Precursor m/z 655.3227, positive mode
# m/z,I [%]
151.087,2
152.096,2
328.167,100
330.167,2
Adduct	[2M+H]+
Formula	C18H21N3O3
Smiles	Cc1nn(C)c(C)c1CC(=O)N1CC(CC(=O)O)c2ccccc21
Instrument	Bruker timsTOF Pro 2
Collision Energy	40 eV
Ccs	233.8
